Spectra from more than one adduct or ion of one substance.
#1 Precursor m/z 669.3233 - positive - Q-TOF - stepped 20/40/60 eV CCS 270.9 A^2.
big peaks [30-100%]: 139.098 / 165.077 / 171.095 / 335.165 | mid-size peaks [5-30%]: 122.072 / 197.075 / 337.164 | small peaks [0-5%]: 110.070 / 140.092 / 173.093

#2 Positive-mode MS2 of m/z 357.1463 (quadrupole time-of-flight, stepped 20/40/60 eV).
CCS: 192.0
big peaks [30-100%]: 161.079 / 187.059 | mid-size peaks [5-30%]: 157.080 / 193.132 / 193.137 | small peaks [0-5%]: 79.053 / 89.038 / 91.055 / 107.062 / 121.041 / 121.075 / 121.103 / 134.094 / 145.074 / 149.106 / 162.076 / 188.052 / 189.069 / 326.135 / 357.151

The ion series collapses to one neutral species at 334.1580 from 669.3233 as [2M+H]+, 334.1571 from 357.1463 as [M+Na]+.
Predicted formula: C15H22N6OS
Main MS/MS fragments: from the [2M+H]+ precursor, 335.165 C15H23N6OS+, 197.075 C9H13N2OS+, 171.095 C8H15N2S+, 165.077 C7H9N4O+, 139.098 C6H11N4+
Name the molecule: 3-(5-ethyl-4-propyl-1,3-thiazol-2-yl)-1-({5H,6H,7H-pyrrolo[2,1-c][1,2,4]triazol-3-yl}methyl)urea
Q: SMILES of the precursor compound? CCCc1nc(NC(=O)NCc2nnc3n2CCC3)sc1CC
